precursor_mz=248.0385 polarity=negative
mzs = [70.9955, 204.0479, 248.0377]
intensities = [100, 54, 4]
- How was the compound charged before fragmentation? [M-H]-
- Determine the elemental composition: C12H11NO3S
- Deduced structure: COc1ccc(-c2nc(C)c(C(=O)O)s2)cc1
- Instrument: Orbitrap ID-X
- Energy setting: 20% (normalized)
